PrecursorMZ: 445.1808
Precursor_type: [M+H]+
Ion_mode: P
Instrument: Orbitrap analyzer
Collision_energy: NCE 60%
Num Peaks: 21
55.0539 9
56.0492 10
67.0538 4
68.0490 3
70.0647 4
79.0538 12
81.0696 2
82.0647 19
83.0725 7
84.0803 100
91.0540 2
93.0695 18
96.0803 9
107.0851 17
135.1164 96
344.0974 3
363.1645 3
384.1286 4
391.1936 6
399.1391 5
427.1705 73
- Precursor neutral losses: H2O (water) to 427.1705
- Elemental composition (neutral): C25H30Cl2N2O
- Structure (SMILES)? OC(c1cc(C23CC4CC(CC(C4)C2)C3)nc2c(Cl)cc(Cl)cc12)C1CCCCN1
